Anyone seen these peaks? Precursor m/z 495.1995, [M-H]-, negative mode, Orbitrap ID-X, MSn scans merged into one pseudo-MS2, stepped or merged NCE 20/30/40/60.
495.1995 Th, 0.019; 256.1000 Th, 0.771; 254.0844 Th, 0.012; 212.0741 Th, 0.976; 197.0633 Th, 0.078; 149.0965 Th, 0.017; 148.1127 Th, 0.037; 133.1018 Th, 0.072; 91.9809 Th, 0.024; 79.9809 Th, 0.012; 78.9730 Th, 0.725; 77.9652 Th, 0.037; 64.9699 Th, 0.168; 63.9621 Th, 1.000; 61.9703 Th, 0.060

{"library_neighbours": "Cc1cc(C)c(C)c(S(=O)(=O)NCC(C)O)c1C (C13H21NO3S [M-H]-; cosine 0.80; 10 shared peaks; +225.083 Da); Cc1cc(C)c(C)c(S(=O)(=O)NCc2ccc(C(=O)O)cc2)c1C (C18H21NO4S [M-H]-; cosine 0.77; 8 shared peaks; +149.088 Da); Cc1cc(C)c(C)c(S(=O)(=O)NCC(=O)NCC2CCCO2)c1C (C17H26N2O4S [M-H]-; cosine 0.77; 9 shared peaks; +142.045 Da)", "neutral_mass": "496.2066", "formula": "C24H36N2O5S2", "rdbe": "8", "smiles": "Cc1cc(C)c(C)c(S(=O)(=O)NCCN(CCO)S(=O)(=O)c2c(C)c(C)cc(C)c2C)c1C"}
